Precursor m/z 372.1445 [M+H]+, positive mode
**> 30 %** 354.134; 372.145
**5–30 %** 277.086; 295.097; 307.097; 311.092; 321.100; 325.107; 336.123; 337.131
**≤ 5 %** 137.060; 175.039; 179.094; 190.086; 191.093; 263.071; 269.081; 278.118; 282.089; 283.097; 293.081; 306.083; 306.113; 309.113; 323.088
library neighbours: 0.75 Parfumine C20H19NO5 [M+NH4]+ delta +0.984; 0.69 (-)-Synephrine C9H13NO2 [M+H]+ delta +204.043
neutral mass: 371.1369
candidate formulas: C20H21NO6 (+0.9 ppm), C14H22FN7S2 (+2.7 ppm), C10H22FN7O5S (-4.0 ppm); 40 CHNOPSFCl formulas within 5 ppm
formula: C20H21NO6
fragments: 354.134 C20H20NO5+, 307.097 C19H15O4+, 295.097 C18H15O4+
neutral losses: H2O (water) to 354.134
np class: Alkaloids > Tyrosine alkaloids > Isoquinoline alkaloids
name: Fumaritine N-oxide
smiles: COc1cc2c(cc1O)C1(Cc3ccc4c(c3C1O)OCO4)[N+](C)([O-])CC2
main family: Papaveraceae
instrument: Orbitrap ID-X
collision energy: 20% (normalized)
